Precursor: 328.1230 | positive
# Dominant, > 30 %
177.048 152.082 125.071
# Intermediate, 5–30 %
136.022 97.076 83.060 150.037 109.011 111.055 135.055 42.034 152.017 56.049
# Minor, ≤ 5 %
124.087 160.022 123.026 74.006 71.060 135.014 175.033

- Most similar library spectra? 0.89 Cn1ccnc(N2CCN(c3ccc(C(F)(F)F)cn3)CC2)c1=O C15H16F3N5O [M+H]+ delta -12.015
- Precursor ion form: [M+H]+
- Formula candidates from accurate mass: C11H20F2N3O4P (-0.7 ppm), C10H16F3N5O4 (+0.9 ppm), C16H17N5OS (+1.0 ppm), C8H18F5N5OS (+1.5 ppm), C14H24Cl2FNO2 (-3.3 ppm); 23 CHNOPSFCl formulas within 5 ppm
- Molecular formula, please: C16H17N5OS
- Assign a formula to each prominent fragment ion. 177.048 C9H9N2S+, 152.082 C7H10N3O+, 136.022 C7H6NS+, 135.055 C7H7N2O+, 111.055 C5H7N2O+, 83.060 C4H7N2+, 56.049 C3H6N+, 42.034 C2H4N+
- Anyone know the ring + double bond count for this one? 11
- Connectivity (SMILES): COc1nccnc1N1CCN(c2nsc3ccccc23)CC1
- Compound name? 3-[4-(3-methoxypyrazin-2-yl)piperazin-1-yl]-1,2-benzothiazole
- Instrument: Orbitrap ID-X
- Which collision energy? NCE 60%
